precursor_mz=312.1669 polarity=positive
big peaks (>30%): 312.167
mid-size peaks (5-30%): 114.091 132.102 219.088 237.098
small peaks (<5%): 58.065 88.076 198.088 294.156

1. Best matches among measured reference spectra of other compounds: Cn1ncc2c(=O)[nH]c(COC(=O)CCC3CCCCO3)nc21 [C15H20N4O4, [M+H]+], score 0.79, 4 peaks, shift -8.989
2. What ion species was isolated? [M+H]+
3. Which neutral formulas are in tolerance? C13H21N5O4 (+0.9 ppm), C11H23F2N5OS (+1.6 ppm), C13H29NO3S2 (+2.4 ppm); 10 CHNOPSFCl formulas within 5 ppm
4. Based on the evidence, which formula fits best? C13H21N5O4
5. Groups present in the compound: alcohol; tertiary amine; imidazole; pyrimidine
6. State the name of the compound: Xanthinol
7. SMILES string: c1(=O)n(C)c(=O)c2c(ncn2CC(O)CN(C)CCO)n1C
8. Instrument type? Orbitrap ID-X
9. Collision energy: 20% (normalized)
